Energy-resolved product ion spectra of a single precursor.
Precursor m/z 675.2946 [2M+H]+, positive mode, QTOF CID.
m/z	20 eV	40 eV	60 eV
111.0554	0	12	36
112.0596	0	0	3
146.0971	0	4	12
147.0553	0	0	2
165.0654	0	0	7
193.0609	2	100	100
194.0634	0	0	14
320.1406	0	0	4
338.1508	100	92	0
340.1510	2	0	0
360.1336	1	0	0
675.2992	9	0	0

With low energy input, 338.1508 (C19H20N3O3+) is the prominent product ion; with high energy input, 193.0609 (C9H9N2O3+) is.
Question: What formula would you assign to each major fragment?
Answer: 338.1508 C19H20N3O3+, 193.0609 C9H9N2O3+, 146.0971 C10H12N+, 111.0554 C5H7N2O+
Question: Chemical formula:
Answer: C19H19N3O3
Question: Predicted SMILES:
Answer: O=C(Nc1cnccc1O)C1CC(=O)N(c2ccc3c(c2)CCC3)C1
